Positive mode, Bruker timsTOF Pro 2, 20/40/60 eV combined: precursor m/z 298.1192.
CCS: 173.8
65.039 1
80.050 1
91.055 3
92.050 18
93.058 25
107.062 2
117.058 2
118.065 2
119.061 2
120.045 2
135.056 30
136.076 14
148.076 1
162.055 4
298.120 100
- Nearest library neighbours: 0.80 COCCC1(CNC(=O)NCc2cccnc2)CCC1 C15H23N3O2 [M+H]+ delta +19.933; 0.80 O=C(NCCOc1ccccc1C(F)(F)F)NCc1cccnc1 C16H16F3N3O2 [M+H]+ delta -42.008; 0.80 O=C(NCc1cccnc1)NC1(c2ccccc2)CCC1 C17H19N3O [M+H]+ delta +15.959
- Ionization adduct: [M+H]+
- Possible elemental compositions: C16H15N3O3 (+2.0 ppm), C11H21F2N3S2 (-8.7 ppm), C9H20FN5OS2 (+8.7 ppm), C10H20ClN3O5 (+9.3 ppm); 32 CHNOPSFCl formulas within 10 ppm
- What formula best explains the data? C16H15N3O3
- For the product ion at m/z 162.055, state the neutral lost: C7H8N2O
- Predicted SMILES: CC(C(=O)NCc1cccnc1)n1c(=O)oc2ccccc21
